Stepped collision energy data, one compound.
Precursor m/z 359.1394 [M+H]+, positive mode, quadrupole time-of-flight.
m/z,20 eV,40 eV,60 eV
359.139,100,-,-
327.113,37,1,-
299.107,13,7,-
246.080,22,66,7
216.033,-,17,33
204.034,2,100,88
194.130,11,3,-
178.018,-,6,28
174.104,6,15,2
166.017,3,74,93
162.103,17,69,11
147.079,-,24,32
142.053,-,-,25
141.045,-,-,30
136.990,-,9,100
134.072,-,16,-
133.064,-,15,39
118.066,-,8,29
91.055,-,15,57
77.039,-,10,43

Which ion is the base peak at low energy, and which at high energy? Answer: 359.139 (C17H20ClN6O+) and 136.990 (C6H2ClN2+), respectively.
Formula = C17H19ClN6O
Smiles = COCc1n[nH]c(C2CN(c3ncc(C#N)cc3Cl)CC2C2CC2)n1
